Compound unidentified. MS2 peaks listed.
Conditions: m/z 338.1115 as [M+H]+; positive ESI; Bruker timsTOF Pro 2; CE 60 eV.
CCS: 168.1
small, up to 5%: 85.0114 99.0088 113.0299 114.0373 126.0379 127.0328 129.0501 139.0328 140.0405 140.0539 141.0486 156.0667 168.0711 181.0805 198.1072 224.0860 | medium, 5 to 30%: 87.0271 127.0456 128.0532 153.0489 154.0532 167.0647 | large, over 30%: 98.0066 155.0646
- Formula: C14H19N5OS2
- What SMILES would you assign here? Cc1nc(N2CCN(C(=O)NCc3nccs3)CC2)sc1C
